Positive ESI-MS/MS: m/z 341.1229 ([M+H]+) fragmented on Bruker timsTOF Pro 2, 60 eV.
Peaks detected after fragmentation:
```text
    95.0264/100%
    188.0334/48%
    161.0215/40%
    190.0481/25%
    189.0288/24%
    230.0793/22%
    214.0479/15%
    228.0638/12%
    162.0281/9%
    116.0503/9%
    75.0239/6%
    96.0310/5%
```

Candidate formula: C15H15F3N4O2. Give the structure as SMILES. O=C(NC1CCN(c2cccc(OC(F)(F)F)c2)C1)c1cc[nH]n1.
